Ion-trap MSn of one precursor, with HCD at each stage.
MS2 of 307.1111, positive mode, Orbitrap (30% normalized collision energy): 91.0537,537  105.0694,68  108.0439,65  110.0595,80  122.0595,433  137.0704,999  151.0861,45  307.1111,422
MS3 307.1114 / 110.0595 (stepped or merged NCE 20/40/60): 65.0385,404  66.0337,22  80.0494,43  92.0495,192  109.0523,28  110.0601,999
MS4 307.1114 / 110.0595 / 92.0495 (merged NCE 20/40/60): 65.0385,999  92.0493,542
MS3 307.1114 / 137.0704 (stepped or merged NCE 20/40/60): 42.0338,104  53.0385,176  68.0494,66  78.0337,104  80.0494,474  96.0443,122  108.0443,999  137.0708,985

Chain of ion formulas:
C15H19N2O3S+, minus C9H11NO2S gives C6H8NO+, minus H2O gives C6H6N+
C15H19N2O3S+, minus C8H10O2S gives C7H9N2O+
Adduct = [M+H]+
Formula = C15H18N2O3S
Name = N-[(2-METHOXYPYRIDIN-3-YL)METHYL]-N-METHYL-1-PHENYLMETHANESULFONAMIDE
Smiles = COc1ncccc1CN(C)S(=O)(=O)Cc1ccccc1
